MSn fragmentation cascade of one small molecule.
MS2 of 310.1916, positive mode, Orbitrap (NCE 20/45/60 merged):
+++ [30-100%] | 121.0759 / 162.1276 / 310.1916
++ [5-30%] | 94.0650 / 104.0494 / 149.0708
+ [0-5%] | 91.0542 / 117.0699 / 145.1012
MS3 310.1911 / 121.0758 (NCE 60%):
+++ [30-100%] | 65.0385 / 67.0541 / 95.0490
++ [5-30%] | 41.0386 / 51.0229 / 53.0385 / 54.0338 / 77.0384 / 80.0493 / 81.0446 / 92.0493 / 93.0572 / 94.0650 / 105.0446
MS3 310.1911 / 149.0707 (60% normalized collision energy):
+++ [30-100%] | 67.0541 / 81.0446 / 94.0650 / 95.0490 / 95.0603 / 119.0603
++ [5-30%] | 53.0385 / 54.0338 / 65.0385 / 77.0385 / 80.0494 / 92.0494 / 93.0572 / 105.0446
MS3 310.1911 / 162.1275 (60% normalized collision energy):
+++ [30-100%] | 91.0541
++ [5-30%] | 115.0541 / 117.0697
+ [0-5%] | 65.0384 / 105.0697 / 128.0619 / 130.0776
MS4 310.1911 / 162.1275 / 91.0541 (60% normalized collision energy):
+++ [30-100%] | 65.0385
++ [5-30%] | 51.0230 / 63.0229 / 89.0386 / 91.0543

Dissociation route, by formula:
C19H24N3O+, minus C12H15NO gives C7H9N2+
C19H24N3O+, minus C11H15N gives C8H9N2O+
C19H24N3O+, minus C8H8N2O gives C11H16N+, minus C4H9N gives C7H7+
adduct	[M+H]+
formula	C19H23N3O
smiles	O=C(C1CCc2nc[nH]c2C1)N1CCC(Cc2ccccc2)C1
